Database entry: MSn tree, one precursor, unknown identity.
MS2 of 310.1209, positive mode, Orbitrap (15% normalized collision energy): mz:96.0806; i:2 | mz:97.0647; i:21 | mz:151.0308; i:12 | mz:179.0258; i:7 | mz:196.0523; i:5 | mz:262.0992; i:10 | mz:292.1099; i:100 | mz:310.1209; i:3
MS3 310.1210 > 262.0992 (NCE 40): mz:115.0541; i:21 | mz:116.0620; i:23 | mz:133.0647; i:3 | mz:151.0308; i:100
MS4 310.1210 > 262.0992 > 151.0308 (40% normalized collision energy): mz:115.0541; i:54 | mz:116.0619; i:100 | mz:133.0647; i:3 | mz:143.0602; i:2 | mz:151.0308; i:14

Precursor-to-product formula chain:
C16H21ClNO3+ -(CH4O2)-> C15H17ClNO+ -(C6H9NO)-> C9H8Cl+
Question: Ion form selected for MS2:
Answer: [M+H]+
Question: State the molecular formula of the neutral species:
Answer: C16H20ClNO3
Question: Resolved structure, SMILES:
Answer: O=C(NCC1(O)CCOCC1)C1(c2ccc(Cl)cc2)CC1
